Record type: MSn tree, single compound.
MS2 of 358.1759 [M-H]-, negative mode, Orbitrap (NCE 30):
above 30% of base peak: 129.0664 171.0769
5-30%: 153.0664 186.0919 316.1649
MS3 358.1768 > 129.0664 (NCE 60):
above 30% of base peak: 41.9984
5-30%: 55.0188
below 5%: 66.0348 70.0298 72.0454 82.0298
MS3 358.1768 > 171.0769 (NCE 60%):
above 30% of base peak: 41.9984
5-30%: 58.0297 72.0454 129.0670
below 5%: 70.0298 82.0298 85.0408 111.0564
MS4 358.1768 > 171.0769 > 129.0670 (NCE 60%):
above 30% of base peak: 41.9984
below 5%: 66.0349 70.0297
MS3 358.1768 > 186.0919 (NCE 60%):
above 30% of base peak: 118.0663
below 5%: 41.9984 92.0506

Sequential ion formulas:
C19H24N3O4- -(C14H15NO2)-> C5H9N2O2-
C19H24N3O4- -(C12H13NO)-> C7H11N2O3- -(C2H2O)-> C5H9N2O2-
C19H24N3O4- -(C7H12N2O3)-> C12H12NO-
formula	C19H25N3O4
smiles	CC(=O)N1CC(O)CC1C(=O)NC(C)c1ccc(NC(=O)C2CC2)cc1
